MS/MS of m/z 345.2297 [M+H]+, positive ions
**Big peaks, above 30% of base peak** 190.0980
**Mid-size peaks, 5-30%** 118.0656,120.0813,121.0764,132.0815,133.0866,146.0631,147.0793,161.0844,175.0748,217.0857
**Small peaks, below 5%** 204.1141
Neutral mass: 344.2212
Which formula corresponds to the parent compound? C19H28N4O2
PRECURSOR_FORMULA: C19H29N4O2+
Functional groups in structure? amide; pyridine; pyrazole
Annotated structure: Cc1nc2c(c(C)c1CCC(=O)N1CCCCC(C)C1)c(=O)[nH]n2C
MS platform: Bruker timsTOF Pro 2
CE: 60 eV
